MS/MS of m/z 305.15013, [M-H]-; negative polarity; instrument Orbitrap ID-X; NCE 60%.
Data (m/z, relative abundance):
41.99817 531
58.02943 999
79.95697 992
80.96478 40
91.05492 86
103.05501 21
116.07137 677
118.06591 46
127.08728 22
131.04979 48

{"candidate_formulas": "C16H22N2O4 (-1.8 ppm), C16H25ClF2O (+3.9 ppm), C9H22N8O2S (-4.0 ppm); 12 CHNOPSFCl formulas within 5 ppm", "formula": "C16H22N2O4", "fragments": "131.04979 C9H7O-, 116.07137 C5H10NO2-, 91.05492 C7H7-, 58.02943 C2H4NO-, 41.99817 CNO-", "diagnostic_ions": "41.99817 = cyanate", "class": "Carboxylic acids and derivatives / Amino acids, peptides, and analogues", "groups": "carboxylic acid, amide, benzene ring", "smiles": "C(C)(C)C(NC(=O)C(Cc1ccccc1)NC(C)=O)C(=O)O", "name": "acetyl-phenylalanylvaline"}
